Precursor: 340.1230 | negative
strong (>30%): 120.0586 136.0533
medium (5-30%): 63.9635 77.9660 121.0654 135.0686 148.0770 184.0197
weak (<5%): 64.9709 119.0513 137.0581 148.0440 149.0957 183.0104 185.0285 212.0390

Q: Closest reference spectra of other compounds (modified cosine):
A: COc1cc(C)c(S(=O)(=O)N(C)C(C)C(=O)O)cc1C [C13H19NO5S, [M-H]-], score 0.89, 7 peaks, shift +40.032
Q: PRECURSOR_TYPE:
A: [M-H]-
Q: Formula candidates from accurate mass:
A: C16H23NO5S (+1.7 ppm), C11H21F2N5O3S (-8.9 ppm), C12H19N7O3S (+9.6 ppm); 53 CHNOPSFCl formulas within 10 ppm
Q: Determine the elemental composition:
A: C16H23NO5S
Q: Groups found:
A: carboxylic acid; sulfonamide; benzene ring; piperidine
Q: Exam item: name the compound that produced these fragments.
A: 1-(4-ethoxy-2,3-dimethylbenzenesulfonyl)piperidine-4-carboxylic acid
Q: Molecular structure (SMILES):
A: CCOc1ccc(S(=O)(=O)N2CCC(C(=O)O)CC2)c(C)c1C
Q: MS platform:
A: Bruker timsTOF Pro 2
Q: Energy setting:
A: 60 eV
Q: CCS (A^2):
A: 180.4
